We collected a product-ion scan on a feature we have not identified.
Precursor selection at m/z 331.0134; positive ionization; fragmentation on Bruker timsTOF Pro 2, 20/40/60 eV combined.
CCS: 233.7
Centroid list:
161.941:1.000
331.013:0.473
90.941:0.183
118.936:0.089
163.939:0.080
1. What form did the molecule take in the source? [M+H]+
2. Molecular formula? C10H10ClF3N2O3S
3. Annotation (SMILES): CC1C(C(F)(F)F)OCCN1C(=O)c1snc(O)c1Cl
